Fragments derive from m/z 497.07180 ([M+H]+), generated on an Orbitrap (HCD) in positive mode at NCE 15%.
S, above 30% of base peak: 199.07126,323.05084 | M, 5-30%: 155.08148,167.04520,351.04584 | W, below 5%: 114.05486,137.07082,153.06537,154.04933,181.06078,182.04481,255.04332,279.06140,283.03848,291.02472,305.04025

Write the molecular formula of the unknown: C15H18F2N6O7S2. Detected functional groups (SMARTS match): carboxylic acid; amide; lactam; alcohol; methoxy; thioether. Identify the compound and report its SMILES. COC1(NC(=O)CSC(F)F)C(=O)N2C(C(=O)O)=C(CSc3nnnn3CCO)COC21. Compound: Flomoxef.
